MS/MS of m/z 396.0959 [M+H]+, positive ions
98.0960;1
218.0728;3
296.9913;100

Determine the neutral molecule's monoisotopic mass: 395.0885. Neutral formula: C22H22BrNO. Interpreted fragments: 296.9913 C16H10BrO+. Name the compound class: Benzenoids > Indanes > Indanones. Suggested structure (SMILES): O=C1C(=Cc2ccccc2)C(NC2CCCCC2)c2cc(Br)ccc21. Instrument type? Orbitrap ID-X. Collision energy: NCE 15.
